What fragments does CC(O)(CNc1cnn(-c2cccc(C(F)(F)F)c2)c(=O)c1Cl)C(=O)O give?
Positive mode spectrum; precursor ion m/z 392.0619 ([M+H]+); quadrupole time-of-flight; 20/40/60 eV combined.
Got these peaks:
ABUNDANT (> 30 %) at m/z 346.056, 392.062.
LESS ABUNDANT (5–30 %) at m/z 143.001, 161.045, 274.012, 303.038, 326.051.
